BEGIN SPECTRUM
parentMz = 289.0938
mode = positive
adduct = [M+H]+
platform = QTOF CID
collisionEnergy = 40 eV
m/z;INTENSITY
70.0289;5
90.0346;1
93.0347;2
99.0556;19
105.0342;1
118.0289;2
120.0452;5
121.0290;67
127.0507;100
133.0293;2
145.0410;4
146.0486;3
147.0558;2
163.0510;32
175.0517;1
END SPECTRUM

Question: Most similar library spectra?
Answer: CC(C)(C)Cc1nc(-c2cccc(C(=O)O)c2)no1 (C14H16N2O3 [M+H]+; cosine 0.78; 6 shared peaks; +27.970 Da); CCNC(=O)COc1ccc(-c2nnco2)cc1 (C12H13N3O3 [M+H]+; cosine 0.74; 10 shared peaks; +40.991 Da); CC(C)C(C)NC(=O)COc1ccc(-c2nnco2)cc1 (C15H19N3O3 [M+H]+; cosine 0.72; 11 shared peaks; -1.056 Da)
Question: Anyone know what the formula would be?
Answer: C13H12N4O4
Question: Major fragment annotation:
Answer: 163.0510 C8H7N2O2+, 145.0410 C8H5N2O+, 127.0507 C5H7N2O2+, 120.0452 C7H6NO+, 99.0556 C4H7N2O+, 70.0289 C3H4NO+
Question: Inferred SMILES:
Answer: O=C(COc1ccc(-c2nnco2)cc1)N1CCNC1=O
